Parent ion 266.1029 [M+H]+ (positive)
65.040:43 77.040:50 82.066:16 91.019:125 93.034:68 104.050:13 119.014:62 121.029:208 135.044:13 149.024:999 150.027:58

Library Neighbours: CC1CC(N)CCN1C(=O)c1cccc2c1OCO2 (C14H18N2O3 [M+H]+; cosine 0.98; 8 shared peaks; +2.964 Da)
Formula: C13H15NO5
Smiles: O=C(c1cccc2c1OCO2)N1CC(O)CC1CO
Instrument: Bruker timsTOF Pro 2
Collision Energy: 60 eV
Ccs: 156.6
